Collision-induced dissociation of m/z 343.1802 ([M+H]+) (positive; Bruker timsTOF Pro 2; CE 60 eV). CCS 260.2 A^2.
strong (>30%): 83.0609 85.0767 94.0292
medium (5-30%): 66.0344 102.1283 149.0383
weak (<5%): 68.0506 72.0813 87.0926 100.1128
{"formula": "C15H26N4O3S", "smiles": "CCCN(CCC)S(=O)(=O)N1CCN(C(=O)c2ccc[nH]2)CC1"}
